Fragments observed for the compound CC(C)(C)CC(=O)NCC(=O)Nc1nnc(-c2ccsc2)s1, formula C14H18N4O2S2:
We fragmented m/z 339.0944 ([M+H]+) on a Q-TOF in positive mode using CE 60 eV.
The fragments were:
184.0006   100 "C6H6N3S2+"; 141.9788   53; 108.9991   41; 75.0023   34; 110.0067   29; 166.9737   17 "C6H3N2S2+"; 125.0177   13; 114.9676   8; 99.0812   6 "C6H11O+"; 98.0065   6; 137.0179   5; 82.9966   5 "C4H3S+"; 97.0117   4; 196.0006   3 "C7H6N3S2+"; 84.0042   2 "C4H4S+"
CCS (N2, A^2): 183.4
